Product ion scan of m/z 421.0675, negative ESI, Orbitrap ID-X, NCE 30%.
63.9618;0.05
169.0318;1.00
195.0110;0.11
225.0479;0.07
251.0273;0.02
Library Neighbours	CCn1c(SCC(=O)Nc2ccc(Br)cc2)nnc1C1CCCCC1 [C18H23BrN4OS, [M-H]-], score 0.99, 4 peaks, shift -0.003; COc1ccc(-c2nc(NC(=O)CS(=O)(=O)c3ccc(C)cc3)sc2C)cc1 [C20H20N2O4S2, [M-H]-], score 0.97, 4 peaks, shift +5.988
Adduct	[M-H]-
Formula	C22H18N2O3S2
Precursor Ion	C22H17N2O3S2-
Fragments	63.9618 O2S-
Rdbe	15
Smiles	Cc1ccc(S(=O)(=O)CC(=O)Nc2nc(-c3ccc4ccccc4c3)cs2)cc1
